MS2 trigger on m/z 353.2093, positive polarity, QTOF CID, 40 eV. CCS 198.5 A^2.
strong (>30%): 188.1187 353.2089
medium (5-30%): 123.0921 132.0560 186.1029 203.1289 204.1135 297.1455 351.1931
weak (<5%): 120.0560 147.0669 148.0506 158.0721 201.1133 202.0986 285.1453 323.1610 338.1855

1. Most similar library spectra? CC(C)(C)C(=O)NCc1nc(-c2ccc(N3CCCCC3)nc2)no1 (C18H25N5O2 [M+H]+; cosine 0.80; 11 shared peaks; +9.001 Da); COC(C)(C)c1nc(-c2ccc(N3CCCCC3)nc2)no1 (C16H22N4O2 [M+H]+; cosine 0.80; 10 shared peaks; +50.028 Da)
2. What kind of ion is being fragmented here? [M+H]+
3. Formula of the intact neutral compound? C19H24N6O
4. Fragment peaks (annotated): 297.1455 C15H17N6O+, 203.1289 C11H15N4+, 123.0921 C7H11N2+
5. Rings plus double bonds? 11
6. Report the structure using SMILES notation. Cc1n[nH]c(C)c1C(C)c1nc(-c2ccc(N3CCCCC3)nc2)no1
7. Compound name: 5-{5-[1-(3,5-dimethyl-1H-pyrazol-4-yl)ethyl]-1,2,4-oxadiazol-3-yl}-2-(piperidin-1-yl)pyridine
